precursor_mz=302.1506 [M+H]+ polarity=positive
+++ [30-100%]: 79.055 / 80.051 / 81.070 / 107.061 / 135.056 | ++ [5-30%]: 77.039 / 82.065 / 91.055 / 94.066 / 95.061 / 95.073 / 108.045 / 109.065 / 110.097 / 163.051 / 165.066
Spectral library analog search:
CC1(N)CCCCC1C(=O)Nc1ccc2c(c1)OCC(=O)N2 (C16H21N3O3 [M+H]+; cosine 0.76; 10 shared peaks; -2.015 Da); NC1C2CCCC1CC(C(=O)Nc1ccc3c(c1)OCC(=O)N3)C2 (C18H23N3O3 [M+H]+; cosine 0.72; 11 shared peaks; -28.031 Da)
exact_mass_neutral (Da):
301.1426
Elemental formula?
C16H19N3O3
Which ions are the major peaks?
163.051 C8H7N2O2+, 135.056 C7H7N2O+, 109.065 C7H9O+, 107.061 C6H7N2+, 81.070 C6H9+, 80.051 C5H6N+, 79.055 C6H7+, 77.039 C6H5+
Assigned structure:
O=C1COc2cc(NC(=O)C3CC34CCNCC4)ccc2N1
Common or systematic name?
N-(3-oxo-3,4-dihydro-2H-1,4-benzoxazin-7-yl)-6-azaspiro[2.5]octane-1-carboxamide
Instrument:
Bruker timsTOF Pro 2
Energy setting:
60 eV
Collision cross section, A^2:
179.3
